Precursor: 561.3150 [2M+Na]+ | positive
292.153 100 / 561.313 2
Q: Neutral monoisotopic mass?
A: 269.1627
Q: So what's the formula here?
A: C14H23NO4
Q: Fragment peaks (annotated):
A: 292.153 C14H23NNaO4+
Q: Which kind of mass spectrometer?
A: Bruker timsTOF Pro 2
Q: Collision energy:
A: stepped 20/40/60 eV
Q: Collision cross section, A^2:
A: 223.0
